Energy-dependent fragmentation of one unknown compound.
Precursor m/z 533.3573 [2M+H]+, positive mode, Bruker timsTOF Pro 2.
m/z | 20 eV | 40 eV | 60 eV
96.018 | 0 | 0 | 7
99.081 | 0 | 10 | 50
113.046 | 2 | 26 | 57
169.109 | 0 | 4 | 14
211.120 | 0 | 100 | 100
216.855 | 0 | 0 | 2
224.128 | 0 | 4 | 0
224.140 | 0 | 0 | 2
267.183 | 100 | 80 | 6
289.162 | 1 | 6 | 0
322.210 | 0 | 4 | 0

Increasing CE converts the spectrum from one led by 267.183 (C13H23N4O2+) to one led by 211.120 (C9H15N4O2+).
Which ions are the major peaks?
267.183 C13H23N4O2+, 211.120 C9H15N4O2+, 169.109 C7H13N4O+, 113.046 C3H5N4O+, 99.081 C6H11O+
What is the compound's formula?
C13H22N4O2
Assigned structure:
CC1(NC(=O)c2ncn(C(C)(C)C)n2)CCCOC1
